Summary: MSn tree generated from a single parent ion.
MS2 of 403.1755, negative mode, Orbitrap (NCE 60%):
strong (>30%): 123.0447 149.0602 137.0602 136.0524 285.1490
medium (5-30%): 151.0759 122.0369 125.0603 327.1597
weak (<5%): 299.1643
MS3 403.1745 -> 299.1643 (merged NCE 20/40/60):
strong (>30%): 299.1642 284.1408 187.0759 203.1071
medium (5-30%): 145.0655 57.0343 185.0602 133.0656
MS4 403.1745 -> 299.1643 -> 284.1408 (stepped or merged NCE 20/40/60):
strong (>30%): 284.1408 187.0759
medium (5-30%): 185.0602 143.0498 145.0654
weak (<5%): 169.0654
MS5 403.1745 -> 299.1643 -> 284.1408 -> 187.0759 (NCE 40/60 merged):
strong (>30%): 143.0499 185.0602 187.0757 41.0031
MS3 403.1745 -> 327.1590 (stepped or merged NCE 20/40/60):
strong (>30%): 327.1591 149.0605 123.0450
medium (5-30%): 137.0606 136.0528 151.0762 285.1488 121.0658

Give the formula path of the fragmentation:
C22H27O7- -(C3H4O4)-> C19H23O3- -(CH3)-> C18H20O3- -(C6H9O)-> C12H11O2-
C22H27O7- -(C2H4O3)-> C20H23O4-
- Which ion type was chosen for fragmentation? [M+HCOO]-
- Give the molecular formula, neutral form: C21H26O5
- Class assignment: Steroids and steroid derivatives / Hydroxysteroids
- Suggested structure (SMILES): CC12C=CC(=O)C=C1CCC1C2C(=O)CC2(C)C1CCC2(O)C(=O)CO
- Compound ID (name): prednisone
